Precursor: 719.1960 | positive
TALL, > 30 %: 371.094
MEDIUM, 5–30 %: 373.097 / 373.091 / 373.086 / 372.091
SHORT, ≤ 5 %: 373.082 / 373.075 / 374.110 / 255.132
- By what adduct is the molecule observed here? [2M+Na]+
- What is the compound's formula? C18H18ClFN2O2
- MS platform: Bruker timsTOF Pro 2
- Collision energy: 60 eV
- Collision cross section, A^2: 251.7
